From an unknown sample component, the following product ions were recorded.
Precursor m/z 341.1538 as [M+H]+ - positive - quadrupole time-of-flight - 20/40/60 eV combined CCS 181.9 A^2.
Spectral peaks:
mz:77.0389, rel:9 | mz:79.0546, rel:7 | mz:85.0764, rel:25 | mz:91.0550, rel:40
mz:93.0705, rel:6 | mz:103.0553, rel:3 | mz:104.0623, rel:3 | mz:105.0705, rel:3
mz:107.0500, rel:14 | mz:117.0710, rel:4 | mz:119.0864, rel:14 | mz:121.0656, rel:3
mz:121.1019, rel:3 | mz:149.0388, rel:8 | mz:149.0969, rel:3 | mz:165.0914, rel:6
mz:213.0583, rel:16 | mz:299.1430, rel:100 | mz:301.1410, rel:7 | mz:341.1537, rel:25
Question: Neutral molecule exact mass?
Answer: 340.1457
Question: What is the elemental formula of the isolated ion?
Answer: C16H25N2O4S+
Question: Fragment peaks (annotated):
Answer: 299.1430 C14H23N2O3S+; 213.0583 C10H13O3S+; 119.0864 C9H11+; 107.0500 C7H7O+; 91.0550 C7H7+; 85.0764 C4H9N2+; 79.0546 C6H7+; 77.0389 C6H5+
Question: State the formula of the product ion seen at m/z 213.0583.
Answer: C10H13O3S+
Question: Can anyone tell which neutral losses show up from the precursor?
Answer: C2H2O (ketene) to 299.1430
Question: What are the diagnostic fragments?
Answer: 91.0550 = benzyl/tropylium, 77.0389 = phenyl
Question: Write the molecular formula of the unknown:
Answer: C16H24N2O4S
Question: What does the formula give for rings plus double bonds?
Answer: 6
Question: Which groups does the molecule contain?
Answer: amide; methoxy; sulfonamide; benzene ring; piperazine
Question: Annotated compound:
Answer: 1-{4-[2-methoxy-5-(propan-2-yl)benzenesulfonyl]piperazin-1-yl}ethan-1-one
Question: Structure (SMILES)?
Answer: COc1ccc(C(C)C)cc1S(=O)(=O)N1CCN(C(C)=O)CC1
